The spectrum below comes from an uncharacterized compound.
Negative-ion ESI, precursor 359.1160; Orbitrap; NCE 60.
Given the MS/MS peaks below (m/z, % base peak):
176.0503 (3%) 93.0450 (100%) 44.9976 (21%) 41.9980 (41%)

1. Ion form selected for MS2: [M+HCOO]-
2. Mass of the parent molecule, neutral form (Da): 314.1179
3. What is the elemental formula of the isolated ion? C17H16FN4O4-
4. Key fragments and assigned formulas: 41.9980 CNO-
5. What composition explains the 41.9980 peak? CNO-
6. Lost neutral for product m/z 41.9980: C16H16FN3O3
7. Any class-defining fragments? 41.9980 = cyanate
8. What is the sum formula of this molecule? C16H15FN4O2
9. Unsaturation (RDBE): 11
10. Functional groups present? lactam, urea, benzene ring, pyridine, aryl fluoride
11. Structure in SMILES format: O=C(Nc1ccccn1)NC1CC(=O)N(c2ccc(F)cc2)C1
